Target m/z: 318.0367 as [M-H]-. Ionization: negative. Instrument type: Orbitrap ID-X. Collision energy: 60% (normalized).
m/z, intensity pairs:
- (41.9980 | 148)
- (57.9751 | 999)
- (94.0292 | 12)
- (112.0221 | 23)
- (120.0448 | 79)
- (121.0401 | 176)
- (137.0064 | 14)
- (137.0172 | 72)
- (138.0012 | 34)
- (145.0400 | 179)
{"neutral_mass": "319.0449", "diagnostic_ions": "41.9980 = cyanate", "formula": "C14H13N3O2S2", "rdbe": "10", "smiles": "Cc1cc(C(N)=O)c(NC(=S)NC(=O)c2ccccc2)s1"}
